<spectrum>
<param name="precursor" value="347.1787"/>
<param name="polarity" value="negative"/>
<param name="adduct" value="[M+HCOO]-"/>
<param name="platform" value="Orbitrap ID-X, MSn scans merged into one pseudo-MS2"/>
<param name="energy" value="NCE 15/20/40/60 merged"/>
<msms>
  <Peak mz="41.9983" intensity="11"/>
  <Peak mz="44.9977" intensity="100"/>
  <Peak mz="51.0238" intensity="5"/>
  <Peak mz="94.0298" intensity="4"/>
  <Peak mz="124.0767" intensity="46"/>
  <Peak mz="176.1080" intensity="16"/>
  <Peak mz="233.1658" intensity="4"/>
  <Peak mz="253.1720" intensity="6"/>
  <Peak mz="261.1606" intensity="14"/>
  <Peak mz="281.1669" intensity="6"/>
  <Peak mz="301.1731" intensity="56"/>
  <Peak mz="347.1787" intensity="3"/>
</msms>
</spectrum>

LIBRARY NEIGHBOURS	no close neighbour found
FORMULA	C15H24F2N2O2
FRAGMENTS	301.1731 C15H23F2N2O2-; 261.1606 C15H21N2O2-; 176.1080 C11H14NO-; 124.0767 C7H10NO-; 41.9983 CNO-
DIAGNOSTIC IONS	41.9983 = cyanate
RDBE	4
SMILES	CC(C)NC(=O)C1CCCC(NC(=O)C2C(C)C2(F)F)C1
